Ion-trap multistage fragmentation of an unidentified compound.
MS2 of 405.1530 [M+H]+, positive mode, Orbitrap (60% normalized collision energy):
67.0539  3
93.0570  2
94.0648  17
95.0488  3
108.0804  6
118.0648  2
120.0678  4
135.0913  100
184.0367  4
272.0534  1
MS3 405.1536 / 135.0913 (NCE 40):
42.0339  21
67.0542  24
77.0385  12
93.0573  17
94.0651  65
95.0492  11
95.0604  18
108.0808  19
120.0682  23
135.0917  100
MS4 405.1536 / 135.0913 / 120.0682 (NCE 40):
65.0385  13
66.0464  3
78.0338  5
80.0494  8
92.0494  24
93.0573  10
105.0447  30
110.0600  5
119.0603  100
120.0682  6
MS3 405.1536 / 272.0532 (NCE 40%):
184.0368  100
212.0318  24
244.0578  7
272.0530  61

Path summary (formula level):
C20H20F3N4O2+, minus C12H9F3N2O2 gives C8H11N2+, minus CH3 gives C7H8N2+
C20H20F3N4O2+, minus C5H12FN3 gives C15H8F2NO2+
Question: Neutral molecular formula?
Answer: C20H19F3N4O2
Question: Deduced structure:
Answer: Cc1oc(-c2cccc(C(F)(F)F)c2)nc1C(=O)NC1CCCc2nn(C)cc21
